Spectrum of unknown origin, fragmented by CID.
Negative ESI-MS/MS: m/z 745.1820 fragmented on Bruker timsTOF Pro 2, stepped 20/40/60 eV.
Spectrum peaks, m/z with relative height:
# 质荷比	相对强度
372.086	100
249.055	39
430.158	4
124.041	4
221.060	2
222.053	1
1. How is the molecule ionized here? [2M-H]-
2. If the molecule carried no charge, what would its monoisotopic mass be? 373.0950
3. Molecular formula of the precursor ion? C44H29N2O10-
4. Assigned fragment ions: 372.086 C22H14NO5-; 249.055 C16H9O3-; 124.041 C6H6NO2-
5. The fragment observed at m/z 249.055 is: C16H9O3-
6. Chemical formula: C22H15NO5
7. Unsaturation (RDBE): 16
8. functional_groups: lactam; phenol; benzene ring; furan
9. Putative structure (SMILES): O=C1c2oc3ccccc3c(=O)c2C(c2ccc(O)cc2)N1Cc1ccco1
10. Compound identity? 2-[(furan-2-yl)methyl]-1-(4-hydroxyphenyl)-1H,2H,3H,9H-chromeno[2,3-c]pyrrole-3,9-dione
